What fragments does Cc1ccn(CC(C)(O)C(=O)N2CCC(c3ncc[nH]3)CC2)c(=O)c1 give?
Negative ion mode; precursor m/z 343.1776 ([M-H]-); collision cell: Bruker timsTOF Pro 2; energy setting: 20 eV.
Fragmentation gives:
150.1033:22 164.0708:11 178.0981:15 192.0662:2 220.1094:100 343.1790:13
CCS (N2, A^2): 193.3
